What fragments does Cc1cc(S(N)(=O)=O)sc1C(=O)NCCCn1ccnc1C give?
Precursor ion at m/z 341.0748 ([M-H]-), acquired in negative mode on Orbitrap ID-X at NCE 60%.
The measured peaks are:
70.996:100 77.966:27[NO2S-] 78.035:43[C5H4N-] 79.981:23[H2NO2S-] 92.051:27[C6H6N-] 103.981:42 117.046:33 170.028:17 175.985:55[C5H6NO2S2-] 216.989:19
